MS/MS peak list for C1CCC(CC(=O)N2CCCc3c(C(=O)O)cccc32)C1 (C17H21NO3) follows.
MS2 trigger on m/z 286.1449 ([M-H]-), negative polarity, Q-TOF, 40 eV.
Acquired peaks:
103.0557[4] <C8H7->
109.0664[13] <C7H9O->
115.0559[6] <C9H7->
126.0916[4] <C7H12NO->
128.0511[9] <C9H6N->
130.0660[13] <C9H8N->
132.0823[19] <C9H10N->
242.1555[100] <C16H20NO->
CCS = 176.4
